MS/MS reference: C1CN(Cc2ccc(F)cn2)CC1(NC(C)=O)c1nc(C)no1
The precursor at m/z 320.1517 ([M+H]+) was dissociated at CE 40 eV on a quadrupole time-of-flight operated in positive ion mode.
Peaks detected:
strong (>30%): 110.0416 126.0797 84.0693 177.0834
medium (5-30%): 139.0676 165.0832 83.0266 205.0781 83.0617 164.0824 151.0732 194.1095 278.1422 218.1103 236.1206 261.1155
CCS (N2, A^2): 173.6
